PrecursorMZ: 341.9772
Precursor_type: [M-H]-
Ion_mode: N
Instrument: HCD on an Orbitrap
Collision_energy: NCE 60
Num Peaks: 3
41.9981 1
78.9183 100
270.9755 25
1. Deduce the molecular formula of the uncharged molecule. C16H10BrNO3
2. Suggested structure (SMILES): O=C1NC(=O)C(c2ccc(-c3ccc(Br)cc3)cc2)=C1O
